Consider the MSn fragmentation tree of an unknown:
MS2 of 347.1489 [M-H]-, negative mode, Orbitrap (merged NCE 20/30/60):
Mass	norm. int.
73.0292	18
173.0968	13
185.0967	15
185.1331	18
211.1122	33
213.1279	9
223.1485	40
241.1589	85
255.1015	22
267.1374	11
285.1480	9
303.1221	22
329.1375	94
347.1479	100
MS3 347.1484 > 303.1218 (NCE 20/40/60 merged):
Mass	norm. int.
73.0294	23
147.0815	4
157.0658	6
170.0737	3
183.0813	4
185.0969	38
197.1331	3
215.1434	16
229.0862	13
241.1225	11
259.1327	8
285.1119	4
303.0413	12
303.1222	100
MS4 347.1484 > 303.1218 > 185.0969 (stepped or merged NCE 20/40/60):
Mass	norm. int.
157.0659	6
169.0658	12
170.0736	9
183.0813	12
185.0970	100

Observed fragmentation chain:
C19H23O6- -(C2H4O)-> C17H19O5- -(C4H6O4)-> C13H13O-
formula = C19H24O6
name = Gibberellin A54
smiles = C=C1CC23CC1CCC2C12OC(=O)C(C)(C(O)CC1O)C2C3C(=O)O
